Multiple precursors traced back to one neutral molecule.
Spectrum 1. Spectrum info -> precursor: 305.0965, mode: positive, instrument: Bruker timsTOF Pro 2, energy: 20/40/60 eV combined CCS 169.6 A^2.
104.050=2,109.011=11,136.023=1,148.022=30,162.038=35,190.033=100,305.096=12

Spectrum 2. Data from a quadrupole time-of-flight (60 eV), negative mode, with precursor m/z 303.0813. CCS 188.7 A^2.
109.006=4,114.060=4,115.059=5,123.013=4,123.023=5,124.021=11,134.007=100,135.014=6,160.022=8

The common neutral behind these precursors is 304.0892 from 305.0965 as [M+H]+; 304.0886 from 303.0813 as [M-H]-.
Question: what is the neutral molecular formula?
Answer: C15H16N2O3S
Question: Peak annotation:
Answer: from the [M+H]+ precursor, 190.033 C10H8NOS+; 162.038 C9H8NS+; 148.022 C8H6NS+
Question: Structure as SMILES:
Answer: O=C(O)C1CCN(C(=O)CCc2nc3ccccc3s2)C1
